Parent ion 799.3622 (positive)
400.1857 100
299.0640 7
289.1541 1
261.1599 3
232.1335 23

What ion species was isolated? [2M+H]+. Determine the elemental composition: C19H24F3N3O3. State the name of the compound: 3-[4-oxo-3-(2,2,2-trifluoroethyl)imidazolidine-1-carbonyl]-N,N-dipropylbenzamide. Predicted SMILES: CCCN(CCC)C(=O)c1cccc(C(=O)N2CC(=O)N(CC(F)(F)F)C2)c1. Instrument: Bruker timsTOF Pro 2. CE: stepped 20/40/60 eV. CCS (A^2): 268.6.
